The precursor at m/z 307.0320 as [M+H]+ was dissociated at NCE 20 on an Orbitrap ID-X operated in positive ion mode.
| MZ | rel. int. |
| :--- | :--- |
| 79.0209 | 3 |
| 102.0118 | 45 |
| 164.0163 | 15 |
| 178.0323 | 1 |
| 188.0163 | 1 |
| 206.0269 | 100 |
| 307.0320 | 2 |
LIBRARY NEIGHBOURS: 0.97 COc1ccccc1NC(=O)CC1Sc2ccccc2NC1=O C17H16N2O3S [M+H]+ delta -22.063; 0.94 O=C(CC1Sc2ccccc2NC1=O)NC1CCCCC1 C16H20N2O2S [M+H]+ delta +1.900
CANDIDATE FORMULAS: C11H9ClF6O (+0.4 ppm), C12H10N4O2S2 (+0.7 ppm), C8H13ClF2N2O4S (-1.8 ppm), C9H14ClF3N2S2 (+2.7 ppm), C9H17ClFO4PS (-3.4 ppm); 46 CHNOPSFCl formulas within 5 ppm
FORMULA: C12H10N4O2S2
FRAGMENTS: 206.0269 C10H8NO2S+; 164.0163 C8H6NOS+; 102.0118 C2H4N3S+
SMILES: O=C(CC1Sc2ccccc2NC1=O)Nc1nncs1
